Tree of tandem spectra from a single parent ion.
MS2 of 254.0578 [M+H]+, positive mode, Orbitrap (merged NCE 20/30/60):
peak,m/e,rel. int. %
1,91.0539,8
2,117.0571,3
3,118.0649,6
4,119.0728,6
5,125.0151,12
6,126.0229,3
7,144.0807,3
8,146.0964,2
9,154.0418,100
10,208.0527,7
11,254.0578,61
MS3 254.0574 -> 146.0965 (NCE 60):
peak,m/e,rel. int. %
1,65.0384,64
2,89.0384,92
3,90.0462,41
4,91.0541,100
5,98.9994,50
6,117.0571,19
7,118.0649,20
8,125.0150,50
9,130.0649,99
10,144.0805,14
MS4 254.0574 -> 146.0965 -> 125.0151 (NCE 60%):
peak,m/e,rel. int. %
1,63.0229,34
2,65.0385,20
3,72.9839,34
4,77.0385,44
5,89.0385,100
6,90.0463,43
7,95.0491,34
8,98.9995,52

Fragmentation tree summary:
C12H13ClNO3+ -(C2HClO3)-> C10H12N+
Question: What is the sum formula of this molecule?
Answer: C12H12ClNO3
Question: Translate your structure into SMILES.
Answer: Cc1ccc(Cl)cc1N1CC(C(=O)O)CC1=O
